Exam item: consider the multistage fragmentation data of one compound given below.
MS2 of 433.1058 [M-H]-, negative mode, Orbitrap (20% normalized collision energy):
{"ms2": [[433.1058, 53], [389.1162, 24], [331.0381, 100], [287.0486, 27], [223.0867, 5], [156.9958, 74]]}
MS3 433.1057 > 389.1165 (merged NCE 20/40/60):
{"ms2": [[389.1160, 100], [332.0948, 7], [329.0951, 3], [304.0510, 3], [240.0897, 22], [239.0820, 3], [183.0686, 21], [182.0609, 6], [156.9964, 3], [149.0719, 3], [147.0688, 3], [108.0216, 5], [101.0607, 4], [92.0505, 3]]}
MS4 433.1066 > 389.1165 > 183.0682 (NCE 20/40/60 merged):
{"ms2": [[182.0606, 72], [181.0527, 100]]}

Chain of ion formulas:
C20H21N2O7S- -(CO2)-> C19H21N2O5S-
Question: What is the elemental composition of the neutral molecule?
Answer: C20H22N2O7S
Question: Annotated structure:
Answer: CC(C)(C)C(=O)Oc1ccc(S(=O)(=O)Nc2ccccc2C(=O)NCC(=O)O)cc1
Question: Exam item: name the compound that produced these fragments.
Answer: Sivelestat
